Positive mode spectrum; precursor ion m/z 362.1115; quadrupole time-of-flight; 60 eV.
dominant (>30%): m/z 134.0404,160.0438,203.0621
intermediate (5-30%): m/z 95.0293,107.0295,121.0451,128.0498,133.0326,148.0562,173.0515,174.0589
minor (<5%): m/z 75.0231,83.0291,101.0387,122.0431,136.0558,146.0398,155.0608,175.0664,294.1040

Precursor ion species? [M+H]+. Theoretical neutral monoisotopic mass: 361.1038. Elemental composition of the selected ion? C18H15F3N3O2+. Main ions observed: 134.0404 C8H5FN+; 107.0295 C7H4F+; 95.0293 C6H4F+. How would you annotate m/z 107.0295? C7H4F+. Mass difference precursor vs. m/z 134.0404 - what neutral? C10H10F2N2O2. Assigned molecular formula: C18H14F3N3O2. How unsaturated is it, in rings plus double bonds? 12. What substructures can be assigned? amide, benzene ring, pyrazole, aryl fluoride. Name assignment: N-[4-(difluoromethoxy)phenyl]-1-(4-fluorophenyl)-5-methyl-1H-pyrazole-3-carboxamide. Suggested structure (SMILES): Cc1cc(C(=O)Nc2ccc(OC(F)F)cc2)nn1-c1ccc(F)cc1.
